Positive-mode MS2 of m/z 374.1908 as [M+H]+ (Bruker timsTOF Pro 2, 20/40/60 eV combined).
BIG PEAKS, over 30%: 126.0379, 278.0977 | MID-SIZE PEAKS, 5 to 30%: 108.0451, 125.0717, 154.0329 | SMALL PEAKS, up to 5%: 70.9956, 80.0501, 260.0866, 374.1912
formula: C20H27N3O2S
rdbe: 9
groups: amide, pyridine, thiazole
smiles: CCc1nc(CC(=O)NCc2ccnc(OC3CCC(C)CC3)c2)cs1
name: 2-(2-ethyl-1,3-thiazol-4-yl)-N-({2-[(4-methylcyclohexyl)oxy]pyridin-4-yl}methyl)acetamide
